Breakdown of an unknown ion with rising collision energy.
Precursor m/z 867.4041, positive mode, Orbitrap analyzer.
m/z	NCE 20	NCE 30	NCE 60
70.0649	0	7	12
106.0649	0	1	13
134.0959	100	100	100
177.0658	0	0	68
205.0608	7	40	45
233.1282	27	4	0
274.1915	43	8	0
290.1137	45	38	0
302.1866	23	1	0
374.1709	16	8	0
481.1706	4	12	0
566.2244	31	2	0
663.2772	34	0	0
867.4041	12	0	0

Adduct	[M+H]+
Fragments	134.0959 C9H12N+; 70.0649 C4H8N+
Formula	C45H54N8O10
Class	Peptidomimetics / Depsipeptides
Name	Pristinamycin IA
Smiles	CCC1NC(=O)C(NC(=O)c2ncccc2O)C(C)OC(=O)C(c2ccccc2)NC(=O)C2CC(=O)CCN2C(=O)C(Cc2ccc(N(C)C)cc2)N(C)C(=O)C2CCCN2C1=O
Main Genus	Streptomyces
